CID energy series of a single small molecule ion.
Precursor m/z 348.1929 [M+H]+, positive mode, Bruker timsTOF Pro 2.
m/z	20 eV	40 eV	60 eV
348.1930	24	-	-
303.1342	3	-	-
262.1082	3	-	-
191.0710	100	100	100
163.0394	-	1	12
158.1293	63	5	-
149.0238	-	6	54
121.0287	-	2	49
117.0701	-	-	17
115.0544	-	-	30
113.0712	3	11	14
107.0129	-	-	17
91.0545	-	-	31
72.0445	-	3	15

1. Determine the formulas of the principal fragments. 191.0710 C11H11O3+; 163.0394 C9H7O3+; 158.1293 C7H16N3O+; 149.0238 C8H5O3+; 121.0287 C7H5O2+; 117.0701 C9H9+; 115.0544 C9H7+; 113.0712 C5H9N2O+
2. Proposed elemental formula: C18H25N3O4
3. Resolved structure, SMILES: CN(C)C(=O)N1CCN(C(=O)c2ccc3c(c2O)OC(C)(C)C3)CC1
